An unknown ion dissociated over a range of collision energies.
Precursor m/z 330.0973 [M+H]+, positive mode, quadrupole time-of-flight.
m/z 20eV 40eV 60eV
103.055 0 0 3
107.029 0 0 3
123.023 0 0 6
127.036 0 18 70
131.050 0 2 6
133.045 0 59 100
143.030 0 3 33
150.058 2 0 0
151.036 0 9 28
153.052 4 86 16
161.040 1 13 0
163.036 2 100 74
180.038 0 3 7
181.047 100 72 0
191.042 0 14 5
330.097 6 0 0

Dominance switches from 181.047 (C10H7F2O+) to 133.045 (C9H6F+) across the collision energy range.
Annotate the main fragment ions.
181.047 C10H7F2O+; 163.036 C10H5F2+; 161.040 C10H6FO+; 153.052 C9H7F2+; 151.036 C9H5F2+; 143.030 C10H4F+; 133.045 C9H6F+; 127.036 C7H5F2+
Which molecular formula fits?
C15H17F2NO3S
Name:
2-(2,3-difluorophenyl)-N-(3-methyl-1,1-dioxo-1lambda6-thiolan-3-yl)cyclopropane-1-carboxamide
Structure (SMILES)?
CC1(NC(=O)C2CC2c2cccc(F)c2F)CCS(=O)(=O)C1
